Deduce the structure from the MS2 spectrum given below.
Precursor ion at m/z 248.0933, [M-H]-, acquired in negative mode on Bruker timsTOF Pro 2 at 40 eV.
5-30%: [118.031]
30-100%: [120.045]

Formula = C13H15NO4
Name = 2-(cyclopropylformamido)-2-(4-methoxyphenyl)acetic acid
Smiles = COc1ccc(C(NC(=O)C2CC2)C(=O)O)cc1
